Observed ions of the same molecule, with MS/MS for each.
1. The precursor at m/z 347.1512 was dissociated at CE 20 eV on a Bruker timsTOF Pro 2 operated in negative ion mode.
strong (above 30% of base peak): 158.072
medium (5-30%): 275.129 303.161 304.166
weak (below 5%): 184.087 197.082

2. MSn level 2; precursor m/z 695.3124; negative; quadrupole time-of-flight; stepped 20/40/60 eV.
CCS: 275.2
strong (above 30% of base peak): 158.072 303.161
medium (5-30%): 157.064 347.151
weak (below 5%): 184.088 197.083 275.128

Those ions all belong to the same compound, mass 348.1585 from 347.1512 as [M-H]-, 348.1598 from 695.3124 as [2M-H]-.
Q: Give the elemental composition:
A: C20H20N4O2
Q: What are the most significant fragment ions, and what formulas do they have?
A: from the [M-H]- precursor, 303.161 C19H19N4-, 275.129 C17H15N4-, 158.072 C9H8N3-
Q: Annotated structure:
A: c1(C(C(=O)O)N2CCn3c(nnc3-c3ccccc3)C2)ccccc1C
